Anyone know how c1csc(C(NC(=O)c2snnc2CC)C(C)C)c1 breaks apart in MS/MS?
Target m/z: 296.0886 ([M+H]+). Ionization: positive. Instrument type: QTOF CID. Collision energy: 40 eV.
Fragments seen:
low, ≤ 5 %	99.0065; 85.0110; 141.0542; 210.0265
mid, 5–30 %	158.0387; 111.0266; 105.0698
high, > 30 %	97.0108; 115.0328; 139.0581
Ion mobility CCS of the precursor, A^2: 167.1
